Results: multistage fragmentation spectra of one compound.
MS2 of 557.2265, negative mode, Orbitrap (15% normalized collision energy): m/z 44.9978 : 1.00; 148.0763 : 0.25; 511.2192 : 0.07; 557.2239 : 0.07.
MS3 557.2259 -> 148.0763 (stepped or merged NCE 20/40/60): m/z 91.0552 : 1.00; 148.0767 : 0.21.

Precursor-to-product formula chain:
C30H32F3N2O5- -(C21H22F3NO4)-> C9H10NO-
Fragmented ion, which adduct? [M+HCOO]-
So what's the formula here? C29H31F3N2O3
Annotation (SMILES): CNC(=O)C(c1ccccc1)N1CCc2cc(OC)c(OC)cc2C1CCc1ccc(C(F)(F)F)cc1
Which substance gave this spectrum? Almorexant
